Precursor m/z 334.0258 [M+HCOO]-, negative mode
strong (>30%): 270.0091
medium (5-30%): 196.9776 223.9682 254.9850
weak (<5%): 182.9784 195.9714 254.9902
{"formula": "C12H13Cl2NO3", "name": "N-(4,6-dichloro-2-hydroxy-2,3-dihydro-1H-inden-1-yl)-2-hydroxy-N-methylacetamide", "smiles": "CN(C(=O)CO)C1c2cc(Cl)cc(Cl)c2CC1O", "instrument": "Bruker timsTOF Pro 2", "collision_energy": "stepped 20/40/60 eV", "ccs": "169.8"}
